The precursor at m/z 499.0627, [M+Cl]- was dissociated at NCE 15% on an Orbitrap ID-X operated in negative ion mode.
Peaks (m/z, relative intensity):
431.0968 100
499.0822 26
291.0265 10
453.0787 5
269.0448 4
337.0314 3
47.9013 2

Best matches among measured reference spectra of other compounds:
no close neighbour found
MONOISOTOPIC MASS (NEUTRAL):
464.0930
Possible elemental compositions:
C21H16F4N4O2S (+0.6 ppm), C12H17ClF4N8O5 (-2.9 ppm), C15H27ClFN2O7PS (-3.5 ppm); 209 CHNOPSFCl formulas within 5 ppm
Molecular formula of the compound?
C21H16F4N4O2S
Name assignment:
Enzalutamide
Molecular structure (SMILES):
S=C1N(c2ccc(C#N)c(C(F)(F)F)c2)C(=O)C(C)(C)N1c1ccc(C(=O)NC)c(F)c1
